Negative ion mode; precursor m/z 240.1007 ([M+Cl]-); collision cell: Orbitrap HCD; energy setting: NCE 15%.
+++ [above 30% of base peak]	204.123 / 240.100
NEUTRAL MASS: 205.1314
CANDIDATE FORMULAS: C9H19NO4 (-0.5 ppm)
FORMULA: C9H19NO4
FRAGMENTS: 204.123 C9H18NO4-
RDBE: 1
CLASS: Lipids and lipid-like molecules > Fatty Acyls > Fatty amides
SMILES: C(O)C(C)(C)C(O)C(=O)NCCCO
